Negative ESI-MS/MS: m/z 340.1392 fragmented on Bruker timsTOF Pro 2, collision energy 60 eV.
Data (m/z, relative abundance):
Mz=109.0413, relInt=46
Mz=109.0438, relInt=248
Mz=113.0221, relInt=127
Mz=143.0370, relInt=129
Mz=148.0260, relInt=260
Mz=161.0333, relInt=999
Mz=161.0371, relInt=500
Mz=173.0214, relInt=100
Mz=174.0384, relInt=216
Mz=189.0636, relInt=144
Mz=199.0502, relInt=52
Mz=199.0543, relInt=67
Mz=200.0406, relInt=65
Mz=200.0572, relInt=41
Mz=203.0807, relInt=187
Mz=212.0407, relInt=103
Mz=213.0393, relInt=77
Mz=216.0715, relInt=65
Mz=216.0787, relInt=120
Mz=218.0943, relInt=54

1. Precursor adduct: [M-H]-
2. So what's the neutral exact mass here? 341.1463
3. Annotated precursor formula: C15H17F3N5O-
4. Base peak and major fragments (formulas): 203.0807 C9H10F3N2-, 199.0502 C9H6F3N2-, 189.0636 C8H8F3N2-, 161.0333 C6H4F3N2-, 109.0413 C5H5N2O-
5. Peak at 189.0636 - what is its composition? C8H8F3N2-
6. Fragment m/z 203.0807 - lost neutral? C6H7N3O
7. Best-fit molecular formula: C15H18F3N5O
8. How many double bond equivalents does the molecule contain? 8
9. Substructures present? tertiary amine, piperidine, pyrazole, trifluoromethyl
10. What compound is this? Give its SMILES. C1(c2nnc(CN3CCCC(c4cc(C(F)(F)F)[nH]n4)C3)o2)CC1
11. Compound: 1-[(5-cyclopropyl-1,3,4-oxadiazol-2-yl)methyl]-3-[5-(trifluoromethyl)-1H-pyrazol-3-yl]piperidine
